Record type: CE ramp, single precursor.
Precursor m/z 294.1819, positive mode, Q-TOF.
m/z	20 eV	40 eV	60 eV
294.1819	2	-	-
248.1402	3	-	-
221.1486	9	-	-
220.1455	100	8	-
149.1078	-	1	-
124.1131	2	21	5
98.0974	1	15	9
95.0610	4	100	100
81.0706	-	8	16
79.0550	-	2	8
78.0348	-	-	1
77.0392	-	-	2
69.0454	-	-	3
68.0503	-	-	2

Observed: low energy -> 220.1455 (C12H18N3O+) base peak; high energy -> 95.0610 (C5H7N2+) base peak.
Adduct	[M+H]+
Formula	C15H23N3O3
Smiles	CCOC(=O)C1(NC(=O)C(C)n2cccn2)CCCCC1
